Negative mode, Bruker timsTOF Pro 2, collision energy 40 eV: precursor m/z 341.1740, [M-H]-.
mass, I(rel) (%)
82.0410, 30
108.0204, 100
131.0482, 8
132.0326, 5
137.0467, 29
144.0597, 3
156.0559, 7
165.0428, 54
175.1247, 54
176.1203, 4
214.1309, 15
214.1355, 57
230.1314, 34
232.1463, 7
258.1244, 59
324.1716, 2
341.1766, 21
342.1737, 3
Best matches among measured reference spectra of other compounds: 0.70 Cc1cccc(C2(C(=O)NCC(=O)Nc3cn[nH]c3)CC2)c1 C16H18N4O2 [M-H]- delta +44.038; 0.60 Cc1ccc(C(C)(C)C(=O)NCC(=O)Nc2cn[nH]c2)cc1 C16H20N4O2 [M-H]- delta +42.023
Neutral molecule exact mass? 342.1804
Q: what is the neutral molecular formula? C17H22N6O2
Which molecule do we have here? 2-{[6-(4-methylpiperidin-1-yl)pyridin-3-yl]formamido}-N-(1H-pyrazol-4-yl)acetamide
Output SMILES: C1CC(C)CCN1c1ccc(C(=O)NCC(=O)Nc2cn[nH]c2)cn1
